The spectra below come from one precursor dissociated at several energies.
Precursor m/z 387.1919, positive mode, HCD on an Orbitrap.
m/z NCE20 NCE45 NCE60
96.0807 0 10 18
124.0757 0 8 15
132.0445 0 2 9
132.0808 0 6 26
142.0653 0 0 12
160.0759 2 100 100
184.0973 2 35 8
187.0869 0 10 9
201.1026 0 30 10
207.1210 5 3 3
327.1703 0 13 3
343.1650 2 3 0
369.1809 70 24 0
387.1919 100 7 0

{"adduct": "[M+NH4]+", "fragments": "160.0759 C10H10NO+, 142.0653 C10H8N+, 132.0808 C9H10N+, 124.0757 C7H10NO+, 96.0807 C6H10N+", "formula": "C21H23NO5", "smiles": "COc1cc2c(cc1O)C1(OC)Cc3ccc4c(c3C1N(C)CC2)OCO4", "reported_from": "Fumaria rostellata"}
